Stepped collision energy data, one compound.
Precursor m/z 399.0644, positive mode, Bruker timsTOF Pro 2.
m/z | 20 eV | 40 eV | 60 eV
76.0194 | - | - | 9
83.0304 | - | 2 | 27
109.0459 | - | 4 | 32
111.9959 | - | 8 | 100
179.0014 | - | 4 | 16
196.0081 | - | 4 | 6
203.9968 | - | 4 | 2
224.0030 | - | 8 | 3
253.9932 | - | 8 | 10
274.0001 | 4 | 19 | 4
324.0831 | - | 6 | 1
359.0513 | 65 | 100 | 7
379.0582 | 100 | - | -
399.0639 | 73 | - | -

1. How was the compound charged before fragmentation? [M+H]+
2. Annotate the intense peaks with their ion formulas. 379.0582 C17H11ClF3N4O+, 359.0513 C17H10ClF2N4O+, 274.0001 C10H4ClF3N3O+
3. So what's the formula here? C17H11ClF4N4O
4. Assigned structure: Cc1ccc(F)c(NC(=O)c2cnn(-c3ncccc3Cl)c2C(F)(F)F)c1
